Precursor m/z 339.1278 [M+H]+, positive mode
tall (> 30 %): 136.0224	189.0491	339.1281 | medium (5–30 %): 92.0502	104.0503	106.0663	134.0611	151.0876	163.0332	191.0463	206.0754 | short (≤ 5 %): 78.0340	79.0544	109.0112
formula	C18H18N4OS
fragments	206.0754 C10H12N3S+, 189.0491 C10H9N2S+, 163.0332 C8H7N2S+, 151.0876 C8H11N2O+, 134.0611 C8H8NO+, 106.0663 C7H8N+, 104.0503 C7H6N+, 92.0502 C6H6N+
smiles	CC(NC(=O)CCc1cccnc1)c1nc(-c2ccncc2)cs1
instrument	Bruker timsTOF Pro 2
collision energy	20/40/60 eV combined
ccs	173.9
